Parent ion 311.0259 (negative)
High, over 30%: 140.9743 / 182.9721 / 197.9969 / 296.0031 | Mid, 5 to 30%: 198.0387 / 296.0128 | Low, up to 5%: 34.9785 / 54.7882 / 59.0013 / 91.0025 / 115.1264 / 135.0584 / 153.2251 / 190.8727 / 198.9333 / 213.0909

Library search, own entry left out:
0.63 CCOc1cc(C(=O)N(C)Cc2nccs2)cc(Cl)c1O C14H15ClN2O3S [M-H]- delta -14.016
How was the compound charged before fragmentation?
[M-H]-
Chemical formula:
C13H13ClN2O3S
Precursor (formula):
C13H12ClN2O3S-
Which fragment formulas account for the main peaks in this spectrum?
296.0128 C13H11ClNO3S-, 296.0031 C12H9ClN2O3S-, 197.9969 C8H5ClNO3-, 140.9743 C6H2ClO2-
Loss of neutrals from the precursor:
CH3 (a methyl radical) to 296.0031
What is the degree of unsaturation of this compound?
8
Predicted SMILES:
COc1cc(C(=O)N(C)Cc2nccs2)cc(Cl)c1O
Instrument:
Bruker timsTOF Pro 2
Collision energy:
40 eV
Collision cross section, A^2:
280.5
